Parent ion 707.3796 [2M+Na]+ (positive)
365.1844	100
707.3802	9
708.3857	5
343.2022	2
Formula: C20H26N2O3
What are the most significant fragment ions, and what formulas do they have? 365.1844 C20H26N2NaO3+
What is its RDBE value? 9
MS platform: Bruker timsTOF Pro 2
CE: 20 eV
CCS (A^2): 277.5
